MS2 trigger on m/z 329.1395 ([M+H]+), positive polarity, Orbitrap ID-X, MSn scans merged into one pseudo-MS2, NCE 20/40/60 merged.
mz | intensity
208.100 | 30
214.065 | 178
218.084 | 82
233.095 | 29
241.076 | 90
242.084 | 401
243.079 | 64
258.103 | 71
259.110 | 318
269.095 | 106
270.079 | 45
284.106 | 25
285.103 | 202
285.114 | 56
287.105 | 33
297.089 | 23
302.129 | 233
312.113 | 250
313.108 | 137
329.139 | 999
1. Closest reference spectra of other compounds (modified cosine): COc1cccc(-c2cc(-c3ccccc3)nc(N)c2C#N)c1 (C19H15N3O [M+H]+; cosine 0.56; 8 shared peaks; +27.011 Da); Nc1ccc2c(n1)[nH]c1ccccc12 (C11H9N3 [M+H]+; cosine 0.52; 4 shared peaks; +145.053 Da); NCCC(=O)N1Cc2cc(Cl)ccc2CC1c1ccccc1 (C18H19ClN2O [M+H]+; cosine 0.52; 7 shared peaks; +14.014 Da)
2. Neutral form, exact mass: 328.1324
3. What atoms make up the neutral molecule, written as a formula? C20H16N4O
4. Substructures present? methoxy; benzene ring; pyridine; pyrimidine
5. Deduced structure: COc1cccc(-c2cc(-c3ccccc3)nc3ncnc(N)c23)c1
6. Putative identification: 5-(3-methoxyphenyl)-7-phenylpyrido[2,3-d]pyrimidin-4-ylamine
